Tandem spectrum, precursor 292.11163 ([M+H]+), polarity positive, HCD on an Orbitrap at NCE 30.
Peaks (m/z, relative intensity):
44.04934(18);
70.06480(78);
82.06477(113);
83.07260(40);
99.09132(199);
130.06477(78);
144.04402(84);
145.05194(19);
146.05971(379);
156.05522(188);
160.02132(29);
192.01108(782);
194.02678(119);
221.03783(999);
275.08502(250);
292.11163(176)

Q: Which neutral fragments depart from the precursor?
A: H3N (ammonia) to 275.08502
Q: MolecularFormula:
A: C14H17N3O2S
Q: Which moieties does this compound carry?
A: primary amine, sulfonamide, benzene ring, pyridine, piperidine
Q: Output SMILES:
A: NC1CCN(S(=O)(=O)c2cccc3cnccc23)CC1
